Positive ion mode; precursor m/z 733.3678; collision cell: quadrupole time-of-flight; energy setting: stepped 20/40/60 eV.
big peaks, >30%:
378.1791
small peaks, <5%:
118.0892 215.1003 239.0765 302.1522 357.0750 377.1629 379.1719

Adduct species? [2M+Na]+
Formula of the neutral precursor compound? C20H25N3O3
Which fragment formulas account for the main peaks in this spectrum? 378.1791 C20H25N3NaO3+
Can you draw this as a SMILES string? CCC(CC)c1cc(C(=O)Nc2ccc3c(c2)CCC(=O)N3CC)on1
Common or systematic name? N-(1-ethyl-2-oxo-1,2,3,4-tetrahydroquinolin-6-yl)-3-(pentan-3-yl)-1,2-oxazole-5-carboxamide
